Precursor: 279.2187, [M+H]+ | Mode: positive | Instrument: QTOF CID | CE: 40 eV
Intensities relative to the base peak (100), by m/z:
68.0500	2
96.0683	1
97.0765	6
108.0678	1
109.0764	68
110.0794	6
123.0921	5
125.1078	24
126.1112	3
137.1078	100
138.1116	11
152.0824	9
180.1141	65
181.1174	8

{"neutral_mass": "278.2107", "precursor_ion": "C15H27N4O+", "formula": "C15H26N4O", "groups": "urea; pyrazole", "smiles": "CCn1nc(C)c(CNC(=O)NC2(C(C)C)CC2)c1C", "name": "1-[(1-ethyl-3,5-dimethyl-1H-pyrazol-4-yl)methyl]-3-[1-(propan-2-yl)cyclopropyl]urea"}
